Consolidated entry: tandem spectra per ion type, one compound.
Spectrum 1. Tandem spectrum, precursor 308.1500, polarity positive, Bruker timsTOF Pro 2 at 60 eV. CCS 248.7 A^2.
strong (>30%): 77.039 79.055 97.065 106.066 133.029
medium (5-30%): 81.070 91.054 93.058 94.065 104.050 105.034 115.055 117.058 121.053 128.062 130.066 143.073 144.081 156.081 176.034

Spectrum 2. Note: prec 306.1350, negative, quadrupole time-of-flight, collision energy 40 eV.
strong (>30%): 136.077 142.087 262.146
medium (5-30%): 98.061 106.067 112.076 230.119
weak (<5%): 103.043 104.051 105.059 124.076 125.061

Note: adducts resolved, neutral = 307.1427 from 308.1500 as [M+H]+; 307.1423 from 306.1350 as [M-H]-.
Identify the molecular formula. C16H21NO5
Annotated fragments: from the [M-H]- precursor, 262.146 C15H20NO3-, 230.119 C14H16NO2-, 142.087 C7H12NO2-, 136.077 C8H10NO-, 98.061 C5H8NO-
Any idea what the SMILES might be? C(=O)(O)c1cc(COC)cc(NC(=O)C2CCOC(C)C2)c1
